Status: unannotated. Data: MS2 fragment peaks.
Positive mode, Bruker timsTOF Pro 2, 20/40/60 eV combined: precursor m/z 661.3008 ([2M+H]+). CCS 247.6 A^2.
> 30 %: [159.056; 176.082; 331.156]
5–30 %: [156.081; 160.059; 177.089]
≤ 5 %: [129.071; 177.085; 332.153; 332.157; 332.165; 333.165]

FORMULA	C20H18N4O
SMILES	c1(C2(NC(=O)c3nn(C)c4ccccc34)CCC2)ccc(C#N)cc1
NAME	N-[1-(4-cyanophenyl)cyclobutyl]-1-methyl-1H-indazole-3-carboxamide
